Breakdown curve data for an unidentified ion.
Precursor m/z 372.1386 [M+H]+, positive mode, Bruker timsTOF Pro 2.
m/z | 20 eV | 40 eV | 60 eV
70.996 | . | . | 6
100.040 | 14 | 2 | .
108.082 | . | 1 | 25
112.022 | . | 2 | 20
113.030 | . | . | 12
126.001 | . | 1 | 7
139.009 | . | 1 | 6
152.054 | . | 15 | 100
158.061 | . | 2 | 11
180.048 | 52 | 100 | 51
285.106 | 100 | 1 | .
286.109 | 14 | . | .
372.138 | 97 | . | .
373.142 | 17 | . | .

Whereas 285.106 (C16H17N2OS+) is the most intense fragment under gentle conditions, 152.054 (C8H10NS+) prevails under harsh ones.
1. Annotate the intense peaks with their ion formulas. 285.106 C16H17N2OS+, 180.048 C9H10NOS+, 158.061 C10H8NO+, 152.054 C8H10NS+, 113.030 C5H7NS+, 112.022 C5H6NS+, 108.082 C7H10N+, 100.040 C4H6NO2+
2. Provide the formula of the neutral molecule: C19H21N3O3S
3. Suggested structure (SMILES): Cc1nc(CC2CC2)sc1C(=O)Nc1ccc(CN2CCOC2=O)cc1
